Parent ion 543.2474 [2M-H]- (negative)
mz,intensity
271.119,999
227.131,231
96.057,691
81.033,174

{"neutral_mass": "272.1273", "formula": "C14H16N4O2", "fragments": "271.119 C14H15N4O2-; 227.131 C13H15N4-; 96.057 C4H6N3-", "groups": "carboxylic acid, tertiary amine, benzene ring", "name": "2-[(4-methyl-4H-1,2,4-triazol-3-yl)methyl]-1,2,3,4-tetrahydroisoquinoline-4-carboxylic acid", "smiles": "Cn1cnnc1CN1Cc2ccccc2C(C(=O)O)C1", "instrument": "Bruker timsTOF Pro 2", "collision_energy": "20/40/60 eV combined", "ccs": "224.2"}
